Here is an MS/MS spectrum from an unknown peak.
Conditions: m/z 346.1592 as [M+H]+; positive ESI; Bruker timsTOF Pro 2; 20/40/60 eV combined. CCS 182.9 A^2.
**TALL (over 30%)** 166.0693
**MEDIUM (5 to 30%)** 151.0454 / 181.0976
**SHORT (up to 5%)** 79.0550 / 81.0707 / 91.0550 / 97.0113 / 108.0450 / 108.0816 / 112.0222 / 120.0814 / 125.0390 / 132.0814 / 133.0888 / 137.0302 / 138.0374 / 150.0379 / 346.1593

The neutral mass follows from [M+H]+ as 346.1592 - 1.0073 = 345.1519 Da.
Formula: C18H23N3O2S, +2.4 ppm, RDBE 9 (one of 58 candidates at 10 ppm).
My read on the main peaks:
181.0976 C9H13N2O2+, loss of C9H11NS
166.0693 C9H12NS+, loss of C9H12N2O2
151.0454 C8H9NS+, loss of C10H15N2O2
112.0222 C5H6NS+, loss of C13H18N2O2
Candidate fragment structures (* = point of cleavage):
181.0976 *N(CC)C(=O)c1cccc(OC)n1
166.0693 *Cc1nc2c(s1)CC(C)CC2
151.0454 *c1nc2c(s1)CC(C)CC2
Annotated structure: N-ethyl-6-methoxy-N-[(6-methyl-4,5,6,7-tetrahydro-1,3-benzothiazol-2-yl)methyl]pyridine-2-carboxamide (C18H23N3O2S), CCN(Cc1nc2c(s1)CC(C)CC2)C(=O)c1cccc(OC)n1
Similar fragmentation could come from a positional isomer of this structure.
